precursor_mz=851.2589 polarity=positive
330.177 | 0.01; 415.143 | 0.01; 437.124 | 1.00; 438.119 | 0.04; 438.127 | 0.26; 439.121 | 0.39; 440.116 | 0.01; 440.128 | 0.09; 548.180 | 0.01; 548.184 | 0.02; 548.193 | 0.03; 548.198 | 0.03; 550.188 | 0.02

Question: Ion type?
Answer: [2M+Na]+
Question: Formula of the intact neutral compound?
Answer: C22H23ClN2O4
Question: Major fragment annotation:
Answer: 437.124 C22H23ClN2NaO4+
Question: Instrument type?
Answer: Bruker timsTOF Pro 2
Question: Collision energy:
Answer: 20 eV
Question: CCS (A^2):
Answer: 287.5
